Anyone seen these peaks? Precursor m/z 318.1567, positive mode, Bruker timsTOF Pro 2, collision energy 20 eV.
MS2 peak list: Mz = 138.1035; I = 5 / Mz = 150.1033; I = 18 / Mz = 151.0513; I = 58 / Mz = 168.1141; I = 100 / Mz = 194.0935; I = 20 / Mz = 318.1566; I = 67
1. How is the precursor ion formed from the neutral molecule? [M+H]+
2. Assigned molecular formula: C15H19N5O3
3. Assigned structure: COc1ccc(NC(=O)NC2CCOC2c2nccn2C)cn1
